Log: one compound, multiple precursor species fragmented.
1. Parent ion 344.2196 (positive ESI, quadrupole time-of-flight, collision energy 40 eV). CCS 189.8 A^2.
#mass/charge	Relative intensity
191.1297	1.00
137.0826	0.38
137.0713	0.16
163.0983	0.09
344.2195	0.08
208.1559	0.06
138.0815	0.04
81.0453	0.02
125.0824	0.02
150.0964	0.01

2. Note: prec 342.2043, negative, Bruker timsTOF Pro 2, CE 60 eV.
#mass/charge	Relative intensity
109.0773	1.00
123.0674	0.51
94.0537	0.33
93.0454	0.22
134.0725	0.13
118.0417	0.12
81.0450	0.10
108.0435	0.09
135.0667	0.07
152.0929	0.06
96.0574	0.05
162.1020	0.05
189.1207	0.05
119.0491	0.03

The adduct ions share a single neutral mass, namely 343.2123 from 344.2196 as [M+H]+, 343.2116 from 342.2043 as [M-H]-.
{"formula": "C17H25N7O", "fragments": "from the [M-H]- precursor, 134.0725 C7H8N3-, 123.0674 C5H7N4-, 109.0773 C6H9N2-, 94.0537 C5H6N2-, 93.0454 C5H5N2-", "smiles": "CNc1cc(N2CCCC2CNC(=O)c2cc(C(C)C)[nH]n2)ncn1"}
